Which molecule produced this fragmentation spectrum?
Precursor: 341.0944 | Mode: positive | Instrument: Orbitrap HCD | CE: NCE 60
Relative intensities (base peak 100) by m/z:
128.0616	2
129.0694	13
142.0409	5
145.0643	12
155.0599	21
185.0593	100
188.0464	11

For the [M+H]+ case the neutral comes to 341.0944 - 1.0073 = 340.0871 Da.
Accurate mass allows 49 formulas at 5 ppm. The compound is C18H16N2O3S (-3.1 ppm, 12 rings plus double bonds).
Proposed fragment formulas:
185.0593 C12H9O2+, loss of C6H8N2OS
145.0643 C10H9O+, loss of C8H8N2O2S
129.0694 C10H9+, loss of C8H8N2O3S
Putative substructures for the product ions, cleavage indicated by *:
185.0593 *C(=O)c1cc2ccccc2cc1OC
145.0643 *Oc1cc2ccccc2cc1*
129.0694 *c1cc2ccccc2cc1*
Compound: CNC(=O)c1ccsc1NC(=O)c1cc2ccccc2cc1OC; Formula: C18H16N2O3S
